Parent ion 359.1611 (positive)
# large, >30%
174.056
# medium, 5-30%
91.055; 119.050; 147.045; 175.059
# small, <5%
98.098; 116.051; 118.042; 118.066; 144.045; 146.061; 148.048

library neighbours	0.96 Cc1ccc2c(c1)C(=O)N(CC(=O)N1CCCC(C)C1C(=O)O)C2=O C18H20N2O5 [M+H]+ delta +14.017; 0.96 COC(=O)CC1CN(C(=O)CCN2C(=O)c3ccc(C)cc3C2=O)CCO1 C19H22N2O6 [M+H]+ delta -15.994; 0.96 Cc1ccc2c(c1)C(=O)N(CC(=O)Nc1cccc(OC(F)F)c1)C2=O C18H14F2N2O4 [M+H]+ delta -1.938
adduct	[M+H]+
neutral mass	358.1529
candidate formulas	C10H24F2N8S2 (+1.3 ppm), C19H22N2O5 (+2.7 ppm), C11H25Cl2FN8 (-7.0 ppm), C12H27FN4O3S2 (+8.3 ppm); 72 CHNOPSFCl formulas within 10 ppm
formula	C19H22N2O5
fragments	174.056 C10H8NO2+; 147.045 C9H7O2+; 144.045 C9H6NO+; 119.050 C8H7O+; 98.098 C6H12N+; 91.055 C7H7+
groups	carboxylic acid, amide, imide, benzene ring
smiles	Cc1ccc2c(c1)C(=O)N(CCC(=O)NC1(C(=O)O)CCCCC1)C2=O
name	1-[3-(5-methyl-1,3-dioxo-2,3-dihydro-1H-isoindol-2-yl)propanamido]cyclohexane-1-carboxylic acid
instrument	Bruker timsTOF Pro 2
collision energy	60 eV
ccs	188.7
